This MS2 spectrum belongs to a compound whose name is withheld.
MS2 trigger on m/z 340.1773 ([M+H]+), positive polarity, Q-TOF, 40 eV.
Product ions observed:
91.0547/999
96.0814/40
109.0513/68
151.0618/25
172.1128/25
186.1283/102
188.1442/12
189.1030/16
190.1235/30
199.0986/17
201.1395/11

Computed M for [M+H]+: 340.1773 - 1.0073 = 339.1700
Elemental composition C18H21N5O2 (+1.5 ppm, RDBE 11), picked from 34 formulas within 10 ppm.
Product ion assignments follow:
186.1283 C13H16N+, loss of C5H6N4O2
109.0513 C4H5N4+, loss of C14H17NO2
96.0814 C6H10N+, loss of C12H12N4O2
91.0547 C7H7+, loss of C11H15N5O2; benzyl/tropylium
Here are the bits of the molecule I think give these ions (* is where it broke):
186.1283 *CC1(*)CCCN(Cc2ccccc2)C1
91.0547 *Cc1ccccc1
Final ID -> c1(-c2ncc[nH]2)noc(CC2(O)CCCN(Cc3ccccc3)C2)n1 | C18H21N5O2
